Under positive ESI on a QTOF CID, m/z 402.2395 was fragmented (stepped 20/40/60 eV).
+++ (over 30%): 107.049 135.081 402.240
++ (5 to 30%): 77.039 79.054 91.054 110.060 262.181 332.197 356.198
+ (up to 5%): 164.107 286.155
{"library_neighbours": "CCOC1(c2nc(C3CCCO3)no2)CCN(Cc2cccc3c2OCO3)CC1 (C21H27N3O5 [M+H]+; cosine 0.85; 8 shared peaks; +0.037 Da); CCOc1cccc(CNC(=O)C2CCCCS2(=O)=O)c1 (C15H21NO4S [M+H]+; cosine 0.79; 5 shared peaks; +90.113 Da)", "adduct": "[M+H]+", "formula": "C22H31N3O4", "fragments": "356.198 C20H26N3O3+; 332.197 C18H26N3O3+; 262.181 C16H24NO2+; 135.081 C9H11O+; 107.049 C7H7O+; 91.054 C7H7+; 79.054 C6H7+; 77.039 C6H5+", "neutral_losses": "C2H6O (ethanol) to 356.198", "groups": "tertiary amine, benzene ring, piperidine", "smiles": "CCOc1cccc(CN2CCC(OCC)(c3nc(C4CCCO4)no3)CC2)c1"}
